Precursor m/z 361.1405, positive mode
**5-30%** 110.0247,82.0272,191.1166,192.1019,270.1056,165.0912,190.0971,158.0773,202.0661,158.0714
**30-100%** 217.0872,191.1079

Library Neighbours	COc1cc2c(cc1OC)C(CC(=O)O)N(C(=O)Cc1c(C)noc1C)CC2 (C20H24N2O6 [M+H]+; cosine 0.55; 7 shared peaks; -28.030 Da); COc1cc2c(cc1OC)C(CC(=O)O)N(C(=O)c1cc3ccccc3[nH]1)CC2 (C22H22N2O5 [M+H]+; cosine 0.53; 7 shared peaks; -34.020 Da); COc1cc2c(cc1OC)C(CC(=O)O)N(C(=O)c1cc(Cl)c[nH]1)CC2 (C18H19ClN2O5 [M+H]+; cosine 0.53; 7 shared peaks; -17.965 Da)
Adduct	[M+H]+
Candidate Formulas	C18H20N2O6 (+3.0 ppm), C15H25Cl2F3N2 (-4.1 ppm), C27H17F (+5.0 ppm), C13H21ClN6O4 (+5.4 ppm); 90 CHNOPSFCl formulas within 10 ppm
Formula	C18H20N2O6
Fragments	217.0872 C13H13O3+; 192.1019 C11H14NO2+; 191.1079 C12H15O2+; 165.0912 C10H13O2+; 158.0714 C11H10O+; 110.0247 C5H4NO2+; 82.0272 C4H4NO+
Rdbe	10
Smiles	COc1cc2c(cc1OC)C(CC(=O)O)N(C(=O)c1cc(C)no1)CC2
Name	2-[6,7-dimethoxy-2-(3-methyl-1,2-oxazole-5-carbonyl)-1,2,3,4-tetrahydroisoquinolin-1-yl]acetic acid
Instrument	Bruker timsTOF Pro 2
Collision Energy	40 eV
Ccs	279.2
